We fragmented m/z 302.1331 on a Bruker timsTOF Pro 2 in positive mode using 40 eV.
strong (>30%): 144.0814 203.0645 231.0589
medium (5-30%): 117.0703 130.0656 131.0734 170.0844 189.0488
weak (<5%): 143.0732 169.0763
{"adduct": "[M+H]+", "formula": "C16H19N3OS", "fragments": "231.0589 C12H11N2OS+; 203.0645 C11H11N2S+; 189.0488 C10H9N2S+", "neutral_losses": "C4H9N (pyrrolidine) to 231.0589", "groups": "amide, thioether, benzene ring, pyrrolidine, imidazole", "smiles": "Cc1cccc(-n2ccnc2SCC(=O)N2CCCC2)c1", "name": "2-{[1-(3-methylphenyl)-1H-imidazol-2-yl]sulfanyl}-1-(pyrrolidin-1-yl)ethan-1-one"}
